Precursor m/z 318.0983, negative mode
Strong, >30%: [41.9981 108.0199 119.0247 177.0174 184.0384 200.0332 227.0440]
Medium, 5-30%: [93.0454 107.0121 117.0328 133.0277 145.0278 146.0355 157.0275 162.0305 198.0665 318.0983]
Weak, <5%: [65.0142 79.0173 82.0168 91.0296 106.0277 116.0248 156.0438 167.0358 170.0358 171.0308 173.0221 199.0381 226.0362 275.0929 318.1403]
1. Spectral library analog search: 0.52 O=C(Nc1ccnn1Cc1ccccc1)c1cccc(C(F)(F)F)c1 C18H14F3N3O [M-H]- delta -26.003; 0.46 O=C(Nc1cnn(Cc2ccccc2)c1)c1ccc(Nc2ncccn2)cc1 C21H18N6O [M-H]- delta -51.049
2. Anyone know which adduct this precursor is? [M-H]-
3. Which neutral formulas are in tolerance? C14H19F2NO3S (+0.6 ppm), C9H17N7O4S (-2.2 ppm), C17H21NOS2 (-2.8 ppm), C17H13N5O2 (-4.2 ppm); 27 CHNOPSFCl formulas within 5 ppm
4. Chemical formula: C17H13N5O2
5. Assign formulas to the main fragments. 227.0440 C10H5N5O2-, 162.0305 C7H4N3O2-, 146.0355 C7H4N3O-, 145.0278 C7H3N3O-, 133.0277 C6H3N3O-, 117.0328 C6H3N3-, 41.9981 CNO-
6. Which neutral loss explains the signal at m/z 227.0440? C7H7
7. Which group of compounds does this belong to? Organic oxygen compounds > Organooxygen compounds > Ethers
8. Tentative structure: O=c1nc(Oc2cnn(Cc3ccccc3)c2)[nH]c2cnccc12
9. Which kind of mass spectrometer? Orbitrap ID-X
10. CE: NCE 45%
